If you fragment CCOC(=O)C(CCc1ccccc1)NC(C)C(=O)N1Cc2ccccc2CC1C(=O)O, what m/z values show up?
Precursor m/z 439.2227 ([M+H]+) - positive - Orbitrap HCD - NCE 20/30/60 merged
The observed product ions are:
44.0494 (6, C2H6N+), 45.0334 (3, C2H5O+), 56.0493 (12, C3H6N+), 73.0646 (3, C4H9O+), 91.0541 (21, C7H7+), 102.0548 (10, C4H8NO2+), 117.0698 (45, C9H9+), 130.0862 (15, C6H12NO2+), 132.0808 (2, C9H10N+), 134.0964 (8, C9H12N+), 160.1122 (10, C11H14N+), 162.1278 (2, C11H16N+), 234.1493 (100, C14H20NO2+), 439.2228 (4, C25H31N2O5+)
